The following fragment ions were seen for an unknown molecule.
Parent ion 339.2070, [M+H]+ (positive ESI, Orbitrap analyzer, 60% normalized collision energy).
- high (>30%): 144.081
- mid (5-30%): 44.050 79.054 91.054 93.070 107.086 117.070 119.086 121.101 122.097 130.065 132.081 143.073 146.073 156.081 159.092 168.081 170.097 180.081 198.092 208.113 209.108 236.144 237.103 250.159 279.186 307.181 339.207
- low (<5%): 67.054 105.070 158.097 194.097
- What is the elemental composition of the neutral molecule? C21H26N2O2
- Which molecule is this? Coronaridine
- SMILES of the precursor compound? CCC1CC2CN3CCc4c([nH]c5ccccc45)C(C(=O)OC)(C2)C13
- Best-known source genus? Tabernaemontana
